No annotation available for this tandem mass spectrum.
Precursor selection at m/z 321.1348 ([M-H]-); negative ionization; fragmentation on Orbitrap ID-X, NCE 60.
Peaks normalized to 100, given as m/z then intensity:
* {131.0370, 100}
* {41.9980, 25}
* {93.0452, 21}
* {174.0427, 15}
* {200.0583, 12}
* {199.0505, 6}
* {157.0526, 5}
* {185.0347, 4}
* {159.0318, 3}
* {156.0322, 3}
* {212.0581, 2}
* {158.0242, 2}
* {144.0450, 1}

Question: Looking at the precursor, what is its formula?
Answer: C18H17N4O2-
Question: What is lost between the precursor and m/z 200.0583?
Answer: C7H9N2
Question: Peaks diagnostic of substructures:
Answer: 41.9980 = cyanate
Question: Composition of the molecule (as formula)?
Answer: C18H18N4O2
Question: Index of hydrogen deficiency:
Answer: 12
Question: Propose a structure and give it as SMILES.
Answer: COc1ccc2cc(C(=O)NC3CN(c4ccccn4)C3)[nH]c2c1
